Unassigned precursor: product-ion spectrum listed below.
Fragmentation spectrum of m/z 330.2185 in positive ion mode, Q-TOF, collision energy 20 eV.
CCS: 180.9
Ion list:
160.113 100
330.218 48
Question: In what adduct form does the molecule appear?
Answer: [M+H]+
Question: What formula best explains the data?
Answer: C19H27N3O2
Question: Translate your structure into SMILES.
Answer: CC(=O)NC1CCCN(C(=O)CN2CCCc3cc(C)ccc32)C1
